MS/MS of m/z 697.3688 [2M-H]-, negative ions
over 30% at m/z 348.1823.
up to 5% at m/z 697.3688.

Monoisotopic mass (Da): 349.1889. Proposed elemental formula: C19H27NO5. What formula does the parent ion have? C38H53N2O10-. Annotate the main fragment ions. 348.1823 C19H26NO5-. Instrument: Bruker timsTOF Pro 2. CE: 20 eV. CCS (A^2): 262.3.
